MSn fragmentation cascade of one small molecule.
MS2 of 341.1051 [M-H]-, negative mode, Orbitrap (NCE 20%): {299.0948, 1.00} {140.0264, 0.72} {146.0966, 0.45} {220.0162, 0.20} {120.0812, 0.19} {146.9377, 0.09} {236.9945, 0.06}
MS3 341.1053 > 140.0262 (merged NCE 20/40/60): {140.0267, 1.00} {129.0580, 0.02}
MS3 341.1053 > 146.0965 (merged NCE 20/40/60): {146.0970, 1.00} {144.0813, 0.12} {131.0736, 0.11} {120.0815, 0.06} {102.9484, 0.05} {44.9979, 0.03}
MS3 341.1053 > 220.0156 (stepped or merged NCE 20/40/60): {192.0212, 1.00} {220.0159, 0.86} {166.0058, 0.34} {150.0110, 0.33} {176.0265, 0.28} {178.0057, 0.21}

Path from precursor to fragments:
C19H18ClN2O2- -(C12H11NO2)-> C7H7ClN-
C19H18ClN2O2- -(C9H6ClNO2)-> C10H12N-
C19H18ClN2O2- -(C8H11N)-> C11H7ClNO2-
FORMULA	C19H19ClN2O2
SMILES	c1cc(N2C(=O)CC(Nc3ccc(CC)cc3)C2=O)c(C)cc1Cl
